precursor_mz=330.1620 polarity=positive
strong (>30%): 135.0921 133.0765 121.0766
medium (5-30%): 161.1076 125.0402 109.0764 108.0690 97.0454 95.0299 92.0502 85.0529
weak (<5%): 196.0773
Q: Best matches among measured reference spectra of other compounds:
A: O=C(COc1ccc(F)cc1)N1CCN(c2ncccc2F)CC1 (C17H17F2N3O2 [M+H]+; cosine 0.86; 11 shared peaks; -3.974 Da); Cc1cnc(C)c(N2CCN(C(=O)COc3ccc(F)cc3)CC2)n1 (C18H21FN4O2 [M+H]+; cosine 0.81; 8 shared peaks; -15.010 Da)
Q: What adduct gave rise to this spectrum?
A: [M+H]+
Q: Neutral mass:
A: 329.1540
Q: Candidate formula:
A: C18H20FN3O2
Q: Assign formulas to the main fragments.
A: 135.0921 C8H11N2+; 133.0765 C8H9N2+; 121.0766 C7H9N2+
Q: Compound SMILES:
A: Cc1cccc(N2CCN(C(=O)COc3ccc(F)cc3)CC2)n1
Q: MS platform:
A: Bruker timsTOF Pro 2
Q: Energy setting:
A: 40 eV
Q: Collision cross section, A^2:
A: 170.7
